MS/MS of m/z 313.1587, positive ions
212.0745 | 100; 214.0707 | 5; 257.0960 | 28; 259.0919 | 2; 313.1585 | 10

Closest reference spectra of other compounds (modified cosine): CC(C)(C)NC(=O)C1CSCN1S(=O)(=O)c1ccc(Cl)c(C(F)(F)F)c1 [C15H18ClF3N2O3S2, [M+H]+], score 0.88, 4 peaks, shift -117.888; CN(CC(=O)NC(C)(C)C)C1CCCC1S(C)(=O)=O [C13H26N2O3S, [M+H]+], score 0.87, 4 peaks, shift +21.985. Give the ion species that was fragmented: [M+H]+. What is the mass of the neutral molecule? 312.1508. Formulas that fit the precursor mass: C15H24N2O3S (+2.1 ppm), C14H26ClFO4 (+3.4 ppm), C9H25N6O2PS (+5.4 ppm); 35 CHNOPSFCl formulas within 10 ppm. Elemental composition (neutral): C15H24N2O3S. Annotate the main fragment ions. 257.0960 C11H17N2O3S+; 212.0745 C10H14NO2S+. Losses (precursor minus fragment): C4H8 (butene) to 257.0960. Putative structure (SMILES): CCS(=O)(=O)c1ccc(N(C)CC(=O)NC(C)(C)C)cc1. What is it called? N-tert-butyl-2-{[4-(ethanesulfonyl)phenyl](methyl)amino}acetamide. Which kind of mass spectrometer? Bruker timsTOF Pro 2. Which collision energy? 20 eV. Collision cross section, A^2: 184.4.
